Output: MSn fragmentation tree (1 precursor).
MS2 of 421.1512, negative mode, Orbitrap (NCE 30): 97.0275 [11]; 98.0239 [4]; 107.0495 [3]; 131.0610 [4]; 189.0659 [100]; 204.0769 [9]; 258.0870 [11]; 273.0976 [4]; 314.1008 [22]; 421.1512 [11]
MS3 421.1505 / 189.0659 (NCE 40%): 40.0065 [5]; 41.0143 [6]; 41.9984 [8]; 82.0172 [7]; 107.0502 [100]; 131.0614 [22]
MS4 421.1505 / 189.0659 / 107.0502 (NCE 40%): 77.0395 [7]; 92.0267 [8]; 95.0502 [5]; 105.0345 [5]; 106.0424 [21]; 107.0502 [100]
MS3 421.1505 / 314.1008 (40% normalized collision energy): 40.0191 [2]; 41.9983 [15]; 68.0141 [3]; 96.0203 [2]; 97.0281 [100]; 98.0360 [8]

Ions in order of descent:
C22H21N4O5-, minus C7H7O gives C15H14N4O4-
1. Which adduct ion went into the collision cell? [M-H]-
2. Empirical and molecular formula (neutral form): C22H22N4O5
3. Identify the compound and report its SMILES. COc1ccc(N2CC(c3nnc(NC(=O)COc4ccc(C)cc4)o3)CC2=O)cc1
